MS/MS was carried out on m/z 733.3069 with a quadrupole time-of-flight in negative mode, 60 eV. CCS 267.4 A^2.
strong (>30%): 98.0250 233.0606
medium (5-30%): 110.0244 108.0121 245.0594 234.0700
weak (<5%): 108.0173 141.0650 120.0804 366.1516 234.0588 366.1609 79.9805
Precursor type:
[2M-H]-
Assigned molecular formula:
C17H25N3O4S
2D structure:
CCS(=O)(=O)NCCNC(=O)C1CC(=O)N(c2cccc(C)c2C)C1
